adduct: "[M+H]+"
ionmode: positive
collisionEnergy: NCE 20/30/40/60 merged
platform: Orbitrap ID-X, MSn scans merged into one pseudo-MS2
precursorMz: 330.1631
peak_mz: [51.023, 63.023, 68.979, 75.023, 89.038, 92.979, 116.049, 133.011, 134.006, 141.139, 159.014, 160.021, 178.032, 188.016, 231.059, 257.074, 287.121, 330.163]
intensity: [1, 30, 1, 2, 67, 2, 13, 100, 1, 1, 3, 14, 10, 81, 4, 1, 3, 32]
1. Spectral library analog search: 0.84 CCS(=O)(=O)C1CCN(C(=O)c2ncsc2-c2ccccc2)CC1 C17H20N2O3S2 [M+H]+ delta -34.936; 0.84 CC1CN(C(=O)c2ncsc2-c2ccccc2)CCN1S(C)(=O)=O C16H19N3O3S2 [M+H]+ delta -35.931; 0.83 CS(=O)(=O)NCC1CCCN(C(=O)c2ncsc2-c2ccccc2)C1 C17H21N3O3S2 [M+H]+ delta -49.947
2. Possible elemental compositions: C10H27N5O3S2 (+0.9 ppm), C18H23N3OS (-1.1 ppm), C15H21F2N3O3 (+2.2 ppm), C13H23F4N3S (+2.9 ppm); 18 CHNOPSFCl formulas within 5 ppm
3. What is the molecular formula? C18H23N3OS
4. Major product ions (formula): 188.016 C10H6NOS+, 160.021 C9H6NS+, 63.023 C5H3+
5. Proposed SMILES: CC(C)CN1CCN(C(=O)c2ccc(-c3cccs3)nc2)CC1
6. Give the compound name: 1-(2-METHYLPROPYL)-4-[6-(THIOPHEN-2-YL)PYRIDINE-3-CARBONYL]PIPERAZINE
